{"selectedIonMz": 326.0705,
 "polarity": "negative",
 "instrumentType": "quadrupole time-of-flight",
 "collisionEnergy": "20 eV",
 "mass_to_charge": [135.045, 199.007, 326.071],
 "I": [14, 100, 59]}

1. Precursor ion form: [M-H]-
2. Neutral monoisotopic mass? 327.0777
3. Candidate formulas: C14H17NO6S (+0.4 ppm), C9H18ClF4N3OS (-5.3 ppm), C10H19ClFN5S2 (+7.1 ppm), C12H14FN5O3S (-7.2 ppm); 71 CHNOPSFCl formulas within 10 ppm
4. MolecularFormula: C14H17NO6S
5. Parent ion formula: C14H16NO6S-
6. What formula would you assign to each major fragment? 199.007 C8H7O4S-; 135.045 C8H7O2-
7. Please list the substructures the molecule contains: carboxylic acid, sulfonamide, benzene ring, pyrrolidine
8. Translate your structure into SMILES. CC1CCC(C(=O)O)N1S(=O)(=O)c1cccc2c1OCCO2
